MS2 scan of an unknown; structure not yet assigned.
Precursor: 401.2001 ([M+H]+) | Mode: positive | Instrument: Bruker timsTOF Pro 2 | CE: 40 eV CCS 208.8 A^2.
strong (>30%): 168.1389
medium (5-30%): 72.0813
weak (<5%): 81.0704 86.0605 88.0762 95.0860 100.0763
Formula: C21H28N4O2S
Groups: amide, tertiary amine, benzene ring
Smiles: s1c(CN2CCOCC3(CCCC3)C2)nnc1C(=O)NCc1ccc(C)cc1
Name: N-[(4-methylphenyl)methyl]-5-({7-oxa-10-azaspiro[4.6]undecan-10-yl}methyl)-1,3,4-thiadiazole-2-carboxamide
